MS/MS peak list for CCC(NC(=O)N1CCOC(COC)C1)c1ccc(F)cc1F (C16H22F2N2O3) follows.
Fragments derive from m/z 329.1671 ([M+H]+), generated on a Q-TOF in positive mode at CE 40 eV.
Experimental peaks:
| m/z | rel. int. | ion |
|---|---|---|
| 127.036 | 100 | C7H5F2+ |
| 132.102 | 46 | C6H14NO2+ |
| 100.076 | 35 | C5H10NO+ |
| 74.061 | 13 | C3H8NO+ |
| 155.067 | 5 | C9H9F2+ |
CCS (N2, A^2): 171.3
